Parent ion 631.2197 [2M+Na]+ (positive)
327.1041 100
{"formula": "C12H15F3N4O2", "precursor_ion": "C24H30F6N8NaO4+", "instrument": "Bruker timsTOF Pro 2", "collision_energy": "20 eV", "ccs": "253.1"}
